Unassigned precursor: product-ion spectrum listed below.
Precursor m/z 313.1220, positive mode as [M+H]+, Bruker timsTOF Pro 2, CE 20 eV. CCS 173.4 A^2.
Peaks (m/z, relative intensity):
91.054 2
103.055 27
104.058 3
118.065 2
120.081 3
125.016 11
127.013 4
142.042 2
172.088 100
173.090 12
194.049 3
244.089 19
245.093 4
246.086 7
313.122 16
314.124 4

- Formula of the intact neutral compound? C17H17ClN4
- Report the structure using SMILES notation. Clc1cccc(CNC(Cn2cncn2)c2ccccc2)c1
